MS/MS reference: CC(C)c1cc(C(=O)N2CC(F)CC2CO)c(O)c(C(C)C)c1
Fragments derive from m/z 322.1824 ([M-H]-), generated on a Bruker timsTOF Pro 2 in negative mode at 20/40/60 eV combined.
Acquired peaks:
161.0966 0.02
177.1288 0.67
221.1186 0.89
272.1647 0.10
302.1759 1.00
322.1821 0.11
Collision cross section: 194.0
